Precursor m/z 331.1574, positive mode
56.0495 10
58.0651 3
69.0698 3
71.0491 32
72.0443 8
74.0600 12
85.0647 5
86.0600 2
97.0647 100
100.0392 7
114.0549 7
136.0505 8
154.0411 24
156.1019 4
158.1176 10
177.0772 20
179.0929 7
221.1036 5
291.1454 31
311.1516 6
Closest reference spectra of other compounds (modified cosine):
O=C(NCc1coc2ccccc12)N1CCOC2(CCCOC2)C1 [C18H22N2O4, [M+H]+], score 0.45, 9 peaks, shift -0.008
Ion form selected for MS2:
[M+H]+
Composition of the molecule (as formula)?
C14H20F2N4O3
Note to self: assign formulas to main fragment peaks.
291.1454 C14H19N4O3+, 97.0647 C6H9O+, 71.0491 C4H7O+
What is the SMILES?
Cn1ncc(NC(=O)N2CCOC(C3CCCO3)C2)c1C(F)F
Instrument:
Orbitrap ID-X
CE:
NCE 30%
